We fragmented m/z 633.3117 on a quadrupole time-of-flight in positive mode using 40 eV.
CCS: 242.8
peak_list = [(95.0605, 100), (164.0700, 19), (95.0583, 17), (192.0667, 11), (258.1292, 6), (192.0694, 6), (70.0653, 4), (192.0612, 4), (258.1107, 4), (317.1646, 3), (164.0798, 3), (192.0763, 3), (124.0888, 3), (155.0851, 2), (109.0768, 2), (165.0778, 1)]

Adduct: [2M+H]+
Neutral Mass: 316.1535
Formula: C16H20N4O3
Fragments: 192.0667 C10H10NO3+; 164.0700 C9H10NO2+; 95.0605 C5H7N2+
Rdbe: 9
Smiles: CN(Cc1cnn(C)c1)C(=O)C1CCCN1C(=O)c1ccco1
